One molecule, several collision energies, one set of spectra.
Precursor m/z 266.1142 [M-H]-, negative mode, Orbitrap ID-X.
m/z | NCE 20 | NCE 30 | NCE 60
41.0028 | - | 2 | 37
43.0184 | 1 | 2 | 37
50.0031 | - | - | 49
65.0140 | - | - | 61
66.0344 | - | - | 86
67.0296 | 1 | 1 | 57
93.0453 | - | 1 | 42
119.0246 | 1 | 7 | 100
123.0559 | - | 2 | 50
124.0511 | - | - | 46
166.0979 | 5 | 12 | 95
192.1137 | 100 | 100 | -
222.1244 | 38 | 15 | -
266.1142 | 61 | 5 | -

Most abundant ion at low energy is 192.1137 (C10H14N3O-); at high energy it is 119.0246 (C6H3N2O-).
State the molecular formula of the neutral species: C12H17N3O4
Please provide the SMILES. CCCN(CC(=O)O)C(=O)c1cnc2n1CCOC2
